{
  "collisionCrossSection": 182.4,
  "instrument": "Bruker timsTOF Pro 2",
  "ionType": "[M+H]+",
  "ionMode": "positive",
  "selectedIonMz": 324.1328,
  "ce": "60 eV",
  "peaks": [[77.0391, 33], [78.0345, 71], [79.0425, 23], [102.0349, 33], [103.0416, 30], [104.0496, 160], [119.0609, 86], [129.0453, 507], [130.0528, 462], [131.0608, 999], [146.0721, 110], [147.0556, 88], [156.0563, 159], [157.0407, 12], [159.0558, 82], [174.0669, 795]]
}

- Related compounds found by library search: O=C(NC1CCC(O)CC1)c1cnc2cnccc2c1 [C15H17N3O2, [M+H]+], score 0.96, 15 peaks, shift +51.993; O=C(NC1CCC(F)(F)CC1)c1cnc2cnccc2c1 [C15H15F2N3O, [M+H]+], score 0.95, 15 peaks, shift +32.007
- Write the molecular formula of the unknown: C16H16F3N3O
- Key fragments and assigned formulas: 174.0669 C9H8N3O+, 131.0608 C8H7N2+, 129.0453 C8H5N2+
- In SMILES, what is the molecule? c12ccncc1ncc(C(=O)NC1CCC(C(F)(F)F)CC1)c2
